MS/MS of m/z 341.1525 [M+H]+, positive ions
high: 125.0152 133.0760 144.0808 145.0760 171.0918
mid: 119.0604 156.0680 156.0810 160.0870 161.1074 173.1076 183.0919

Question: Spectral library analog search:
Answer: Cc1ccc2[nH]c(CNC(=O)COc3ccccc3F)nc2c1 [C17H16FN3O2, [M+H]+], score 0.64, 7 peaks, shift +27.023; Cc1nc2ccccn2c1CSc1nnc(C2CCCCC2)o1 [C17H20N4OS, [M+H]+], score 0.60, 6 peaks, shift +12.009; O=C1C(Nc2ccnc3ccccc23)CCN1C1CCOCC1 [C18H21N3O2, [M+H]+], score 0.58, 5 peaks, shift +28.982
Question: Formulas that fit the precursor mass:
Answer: C14H26F2N2OS2 (-0.7 ppm), C19H21ClN4 (-0.7 ppm), C16H24N2O4S (-1.3 ppm), C9H18F6N6O (+1.7 ppm), C22H19F3 (+3.9 ppm); 30 CHNOPSFCl formulas within 5 ppm
Question: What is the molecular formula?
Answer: C19H21ClN4
Question: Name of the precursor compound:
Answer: Liproxstatin-1
Question: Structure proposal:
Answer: Clc1cccc(CN=C2Nc3ccccc3NC23CCNCC3)c1
Question: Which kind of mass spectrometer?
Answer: Orbitrap ID-X
Question: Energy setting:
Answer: NCE 60%
